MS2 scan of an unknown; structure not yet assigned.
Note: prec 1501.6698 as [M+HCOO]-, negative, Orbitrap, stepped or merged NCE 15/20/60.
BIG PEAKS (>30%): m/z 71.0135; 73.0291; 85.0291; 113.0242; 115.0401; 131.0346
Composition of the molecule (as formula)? C67H108O34
Which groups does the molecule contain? ester, alcohol, glycoside
What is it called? Astersaponin A
Best-matching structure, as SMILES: CC1OC(OC2C(OC(=O)C34CCC(C)(C)CC3C3=CCC5C6(C)CC(O)C(OC7OC(COC8OCC(O)C(O)C8O)C(O)C(O)C7O)C(C)(C)C6CCC5(C)C3(C)CC4O)OCC(O)C2O)C(O)C(OC2OCC(O)(CO)C2O)C1OC1OCC(O)C(OC2OCC(O)C(O)C2O)C1O
Organism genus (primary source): Aster
